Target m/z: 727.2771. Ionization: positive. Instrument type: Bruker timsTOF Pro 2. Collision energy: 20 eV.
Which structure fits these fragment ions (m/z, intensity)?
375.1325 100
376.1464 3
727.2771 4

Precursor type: [2M+Na]+. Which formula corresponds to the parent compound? C15H23F3N2O2S. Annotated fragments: 375.1325 C15H23F3N2NaO2S+. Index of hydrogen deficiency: 4.
